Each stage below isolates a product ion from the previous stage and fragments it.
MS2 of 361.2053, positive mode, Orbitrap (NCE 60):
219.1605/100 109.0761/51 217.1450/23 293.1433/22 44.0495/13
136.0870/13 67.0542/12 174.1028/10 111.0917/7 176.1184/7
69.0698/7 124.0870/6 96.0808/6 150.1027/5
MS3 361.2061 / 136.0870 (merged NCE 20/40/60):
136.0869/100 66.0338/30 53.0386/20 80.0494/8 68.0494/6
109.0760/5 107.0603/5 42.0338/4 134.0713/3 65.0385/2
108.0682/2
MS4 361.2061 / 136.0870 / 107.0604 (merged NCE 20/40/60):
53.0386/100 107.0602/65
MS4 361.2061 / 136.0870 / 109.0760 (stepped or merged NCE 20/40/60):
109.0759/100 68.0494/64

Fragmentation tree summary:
C19H29N4OS+, minus C12H19NOS gives C7H10N3+, minus CH3N gives C6H7N2+
C19H29N4OS+, minus C12H19NOS gives C7H10N3+, minus CHN gives C6H9N2+
Adduct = [M+H]+
Formula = C19H28N4OS
Smiles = Cc1ncnc(N2CC3CN(C(=O)CSC4CCCC4)CC3C2)c1C
